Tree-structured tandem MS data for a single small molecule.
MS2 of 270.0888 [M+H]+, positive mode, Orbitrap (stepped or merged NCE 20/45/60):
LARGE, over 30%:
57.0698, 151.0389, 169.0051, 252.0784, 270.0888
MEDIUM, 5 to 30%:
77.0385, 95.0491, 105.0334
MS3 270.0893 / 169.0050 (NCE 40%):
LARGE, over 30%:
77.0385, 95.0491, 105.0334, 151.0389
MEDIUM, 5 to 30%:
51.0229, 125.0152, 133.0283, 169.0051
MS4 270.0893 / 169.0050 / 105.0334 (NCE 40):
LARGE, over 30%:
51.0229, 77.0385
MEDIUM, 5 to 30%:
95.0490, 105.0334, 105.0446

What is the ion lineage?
C13H17ClNO3+, minus C5H11NO gives C8H6ClO2+, minus CHClO gives C7H5O+
1. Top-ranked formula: C13H16ClNO3
2. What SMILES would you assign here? CC(C)(C)C(=O)NCc1ccc(Cl)c(C(=O)O)c1
